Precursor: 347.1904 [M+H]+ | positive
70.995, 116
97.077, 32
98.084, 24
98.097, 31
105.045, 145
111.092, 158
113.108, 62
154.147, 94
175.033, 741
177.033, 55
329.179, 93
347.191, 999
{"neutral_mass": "346.1827", "formula": "C18H26N4OS", "precursor_ion": "C18H27N4OS+", "fragments": "329.179 C18H25N4S+; 175.033 C9H7N2S+; 154.147 C9H18N2+; 113.108 C6H13N2+; 111.092 C6H11N2+", "smiles": "c1(CN2CCN(CC(C)(C)O)C(C)C2)csc(-c2ccccn2)n1", "instrument": "Bruker timsTOF Pro 2", "collision_energy": "20/40/60 eV combined", "ccs": "185.8"}
